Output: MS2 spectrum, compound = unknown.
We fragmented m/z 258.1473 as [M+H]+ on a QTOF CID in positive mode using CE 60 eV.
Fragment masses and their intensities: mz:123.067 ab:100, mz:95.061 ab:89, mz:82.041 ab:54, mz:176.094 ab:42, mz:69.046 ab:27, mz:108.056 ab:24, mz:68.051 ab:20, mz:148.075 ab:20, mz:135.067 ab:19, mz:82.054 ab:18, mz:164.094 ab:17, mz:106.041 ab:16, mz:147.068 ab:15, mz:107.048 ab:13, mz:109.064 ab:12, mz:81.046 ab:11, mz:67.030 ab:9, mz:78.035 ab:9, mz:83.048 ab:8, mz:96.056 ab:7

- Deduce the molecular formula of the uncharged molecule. C12H15N7
- SMILES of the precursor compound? Cc1cc(NCCc2cc[nH]n2)n2nc(C)nc2n1
- What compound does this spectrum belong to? 2,5-dimethyl-N-[2-(1H-pyrazol-3-yl)ethyl]-[1,2,4]triazolo[1,5-a]pyrimidin-7-amine
